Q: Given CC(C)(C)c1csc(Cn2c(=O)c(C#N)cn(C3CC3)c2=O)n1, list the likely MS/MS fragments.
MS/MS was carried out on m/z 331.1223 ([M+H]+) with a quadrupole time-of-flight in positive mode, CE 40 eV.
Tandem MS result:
# MZ  abundance %
77.0389  2
91.0544  2
93.0702  6
99.0266  10
108.0814  4
113.0425  24
121.0891  3
127.0584  7
139.0456  5
154.0690  100
233.1289  2
CCS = 180.1
